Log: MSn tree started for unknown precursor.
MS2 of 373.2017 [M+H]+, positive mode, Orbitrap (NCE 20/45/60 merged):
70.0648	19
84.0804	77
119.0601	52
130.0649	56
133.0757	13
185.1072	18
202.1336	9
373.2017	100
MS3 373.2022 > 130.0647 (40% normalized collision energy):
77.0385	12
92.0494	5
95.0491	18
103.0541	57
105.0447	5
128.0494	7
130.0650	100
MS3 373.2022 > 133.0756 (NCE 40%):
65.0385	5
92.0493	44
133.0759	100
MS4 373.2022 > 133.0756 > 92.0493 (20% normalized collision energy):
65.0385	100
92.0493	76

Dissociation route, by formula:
C23H25N4O+ -(C14H17N3O)-> C9H8N+
C23H25N4O+ -(C15H16N2O)-> C8H9N2+ -(C2H3N)-> C6H6N+
Question: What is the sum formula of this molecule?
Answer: C23H24N4O
Question: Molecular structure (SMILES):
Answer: O=C(CCn1ccc2ccccc21)N1CCCCC1c1nc2ccccc2[nH]1
Question: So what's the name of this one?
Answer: 1-[2-(1H-benzimidazol-2-yl)piperidin-1-yl]-3-(1H-indol-1-yl)propan-1-one
